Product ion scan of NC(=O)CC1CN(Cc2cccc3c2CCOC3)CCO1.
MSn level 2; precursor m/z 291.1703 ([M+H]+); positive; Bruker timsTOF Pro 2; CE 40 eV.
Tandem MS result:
S [>30%] at m/z 117.0706 [C9H9+].
M [5-30%] at m/z 115.0550 [C9H7+] 147.0814 [C10H11O+] 91.0550 [C7H7+] 84.0449 [C4H6NO+].
W [<5%] at m/z 119.0864 [C9H11+].
CCS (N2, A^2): 169.8
